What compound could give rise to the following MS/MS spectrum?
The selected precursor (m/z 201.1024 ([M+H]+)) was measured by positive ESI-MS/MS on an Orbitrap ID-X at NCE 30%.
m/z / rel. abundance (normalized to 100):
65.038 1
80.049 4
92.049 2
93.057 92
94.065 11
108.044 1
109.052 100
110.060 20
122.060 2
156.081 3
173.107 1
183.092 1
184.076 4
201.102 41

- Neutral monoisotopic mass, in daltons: 200.0950
- Annotated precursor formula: C12H13N2O+
- Main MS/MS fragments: 184.076 C12H10NO+; 110.060 C6H8NO+; 109.052 C6H7NO+; 94.065 C6H8N+; 93.057 C6H7N+; 80.049 C5H6N+
- Determine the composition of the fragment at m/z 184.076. C12H10NO+
- What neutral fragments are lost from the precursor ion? H3N (ammonia) to 184.076
- Assigned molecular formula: C12H12N2O
- Number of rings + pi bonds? 8
- Please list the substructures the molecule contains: phenol; aniline nitrogen; benzene ring; pyridine
- Can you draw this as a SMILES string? Oc1ccccc1NCc1ccccn1
